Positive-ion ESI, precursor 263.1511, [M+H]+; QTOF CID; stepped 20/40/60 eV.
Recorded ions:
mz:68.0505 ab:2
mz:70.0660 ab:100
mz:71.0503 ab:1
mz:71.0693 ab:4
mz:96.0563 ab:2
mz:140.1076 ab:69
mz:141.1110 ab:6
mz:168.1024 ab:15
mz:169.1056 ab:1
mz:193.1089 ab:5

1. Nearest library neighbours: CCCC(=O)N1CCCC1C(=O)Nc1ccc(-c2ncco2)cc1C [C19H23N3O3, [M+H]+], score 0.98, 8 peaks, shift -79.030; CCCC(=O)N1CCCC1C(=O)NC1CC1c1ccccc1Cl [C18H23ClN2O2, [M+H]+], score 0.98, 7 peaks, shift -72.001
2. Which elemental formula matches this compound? C13H18N4O2
3. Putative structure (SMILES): CCCC(=O)N1CCCC1C(=O)Nc1cnccn1
